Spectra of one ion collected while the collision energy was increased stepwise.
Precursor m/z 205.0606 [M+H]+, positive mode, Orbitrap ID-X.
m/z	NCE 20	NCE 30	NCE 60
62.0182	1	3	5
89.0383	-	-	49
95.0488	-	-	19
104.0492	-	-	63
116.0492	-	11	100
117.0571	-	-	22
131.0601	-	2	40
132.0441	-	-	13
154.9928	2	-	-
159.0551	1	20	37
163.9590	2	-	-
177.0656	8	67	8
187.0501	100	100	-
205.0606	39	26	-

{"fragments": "187.0501 C10H7N2O2+; 177.0656 C9H9N2O2+; 159.0551 C9H7N2O+; 131.0601 C8H7N2+; 95.0488 C6H7O+; 89.0383 C7H5+", "formula": "C10H8N2O3", "smiles": "O=C(O)c1cccc(-n2cc[nH]c2=O)c1"}
